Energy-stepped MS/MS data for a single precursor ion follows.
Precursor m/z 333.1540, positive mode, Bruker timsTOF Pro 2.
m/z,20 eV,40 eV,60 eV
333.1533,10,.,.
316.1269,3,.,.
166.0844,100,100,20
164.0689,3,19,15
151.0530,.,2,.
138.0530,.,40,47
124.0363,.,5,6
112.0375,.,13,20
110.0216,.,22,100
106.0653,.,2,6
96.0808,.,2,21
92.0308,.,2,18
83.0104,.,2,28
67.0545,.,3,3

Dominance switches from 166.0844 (C7H11F3N+) to 110.0216 (C3H3F3N+) across the collision energy range.
Adduct: [M+H]+
Fragments: 166.0844 C7H11F3N+, 164.0689 C7H9F3N+, 138.0530 C5H7F3N+, 112.0375 C3H5F3N+, 110.0216 C3H3F3N+, 96.0808 C6H10N+, 92.0308 C3H4F2N+, 83.0104 C2H2F3+
Formula: C14H19F3N4O2
Smiles: COc1ncc(NC2CCN(CC(F)(F)F)CC2)cc1C(N)=O
